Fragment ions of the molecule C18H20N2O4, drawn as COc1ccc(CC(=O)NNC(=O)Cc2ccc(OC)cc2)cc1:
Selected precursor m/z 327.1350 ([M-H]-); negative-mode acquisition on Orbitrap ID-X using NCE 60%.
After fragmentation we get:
{179.0829[22%] [C9H11N2O2-],148.0406[26%] [C8H6NO2-],132.0218[68%] [C8H4O2-],106.0424[100%] [C7H6O-],57.0092[56%] [CHN2O-],41.9983[23%] [CNO-]}
